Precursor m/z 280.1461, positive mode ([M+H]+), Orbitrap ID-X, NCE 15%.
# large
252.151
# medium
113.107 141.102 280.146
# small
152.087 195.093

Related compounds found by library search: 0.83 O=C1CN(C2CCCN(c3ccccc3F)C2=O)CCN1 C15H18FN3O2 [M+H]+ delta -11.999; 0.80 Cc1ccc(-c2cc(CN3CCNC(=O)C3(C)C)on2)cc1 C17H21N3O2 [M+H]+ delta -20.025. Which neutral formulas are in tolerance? C15H22NO2P (0.0 ppm), C14H18FN3O2 (+1.9 ppm), C12H23FNO3P (-4.1 ppm); 8 CHNOPSFCl formulas within 5 ppm. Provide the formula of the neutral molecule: C14H18FN3O2. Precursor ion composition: C14H19FN3O2+. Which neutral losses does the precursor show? CO (carbon monoxide) to 252.151. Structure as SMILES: CCC1C(=O)NCCN1CC(=O)Nc1cccc(F)c1.
